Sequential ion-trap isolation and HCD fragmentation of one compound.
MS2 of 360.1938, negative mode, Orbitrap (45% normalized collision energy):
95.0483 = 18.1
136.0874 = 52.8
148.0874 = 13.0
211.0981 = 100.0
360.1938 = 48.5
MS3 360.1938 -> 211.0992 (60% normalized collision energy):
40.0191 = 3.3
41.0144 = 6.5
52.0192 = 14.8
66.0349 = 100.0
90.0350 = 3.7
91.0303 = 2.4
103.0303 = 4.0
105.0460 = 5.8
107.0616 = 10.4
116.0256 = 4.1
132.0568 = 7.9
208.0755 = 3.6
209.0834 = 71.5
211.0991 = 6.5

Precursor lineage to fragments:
C20H22N7- -(C8H11N3)-> C12H11N4-
What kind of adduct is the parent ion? [M-H]-. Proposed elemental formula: C20H23N7. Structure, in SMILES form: Cc1nc(C2CCCN(c3nc(-c4cccnc4)nc4c3CCC4)C2)n[nH]1.
